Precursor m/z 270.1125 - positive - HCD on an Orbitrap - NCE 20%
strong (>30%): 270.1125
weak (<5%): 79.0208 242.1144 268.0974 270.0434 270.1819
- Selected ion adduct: [M+H]+
- Determine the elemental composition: C16H15NO3
